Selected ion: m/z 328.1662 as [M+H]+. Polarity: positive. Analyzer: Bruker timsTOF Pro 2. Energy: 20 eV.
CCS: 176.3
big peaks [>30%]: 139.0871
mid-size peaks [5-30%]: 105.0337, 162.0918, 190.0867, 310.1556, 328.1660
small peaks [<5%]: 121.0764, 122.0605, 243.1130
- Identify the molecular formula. C18H21N3O3
- Give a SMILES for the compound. c1ccc(C(=O)NC(CC)C(=O)NCc2cccc(CO)n2)cc1
